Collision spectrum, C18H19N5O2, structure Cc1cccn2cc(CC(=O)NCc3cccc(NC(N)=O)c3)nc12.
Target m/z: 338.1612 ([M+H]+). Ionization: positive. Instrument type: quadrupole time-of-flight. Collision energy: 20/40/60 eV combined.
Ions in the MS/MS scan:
(338.162 100)
(145.077 96)
(132.045 60)
(149.071 23)
(173.071 22)
(119.061 21)
(295.155 10)
(321.136 9)
(106.066 8)
(276.113 7)
(92.050 7)
(77.039 6)
(104.050 5)
Collision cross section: 175.3
